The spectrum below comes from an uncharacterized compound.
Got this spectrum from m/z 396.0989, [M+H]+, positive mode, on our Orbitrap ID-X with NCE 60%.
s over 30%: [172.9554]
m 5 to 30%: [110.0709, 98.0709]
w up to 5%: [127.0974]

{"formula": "C17H19Cl2N5O2", "smiles": "Cc1nnc(CNC(=O)C2CCCN2C(=O)c2cc(Cl)ccc2Cl)n1C"}
